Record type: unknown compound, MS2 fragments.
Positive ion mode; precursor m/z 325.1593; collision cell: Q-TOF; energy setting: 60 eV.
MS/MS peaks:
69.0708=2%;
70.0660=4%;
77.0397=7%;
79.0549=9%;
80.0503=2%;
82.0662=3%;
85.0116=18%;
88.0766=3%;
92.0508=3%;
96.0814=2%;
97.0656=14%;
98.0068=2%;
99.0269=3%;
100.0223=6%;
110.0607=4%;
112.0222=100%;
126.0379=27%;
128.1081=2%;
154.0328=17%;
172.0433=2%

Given [M+H]+, one obtains M = 325.1593 - 1.0073 = 324.1520 Da.
Mass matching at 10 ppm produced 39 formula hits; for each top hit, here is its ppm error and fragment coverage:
C16H24N2O3S +3.9 ppm, 100%
C10H25N6O2PS +7.1 ppm, 100%
C11H22F2N6OS -7.3 ppm, 99%
C9H21FN8O2S +8.6 ppm, 100%
Tied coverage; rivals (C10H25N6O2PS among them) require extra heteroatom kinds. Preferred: C16H24N2O3S, +3.9 ppm, RDBE 6.
Explaining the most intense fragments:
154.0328 C7H8NOS+, loss of C9H17NO2
126.0379 C6H8NS+, loss of C10H17NO3
112.0222 C5H6NS+, loss of C11H19NO3
97.0656 C6H9O+, loss of C10H16N2O2S
79.0549 C6H7+, loss of C10H18N2O3S
It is 3-(4-methyl-1,3-thiazol-5-yl)-1-{2-methyl-1,8-dioxa-4-azaspiro[5.5]undecan-4-yl}propan-1-one, C16H24N2O3S; SMILES string Cc1ncsc1CCC(=O)N1CC(C)OC2(CCCOC2)C1.
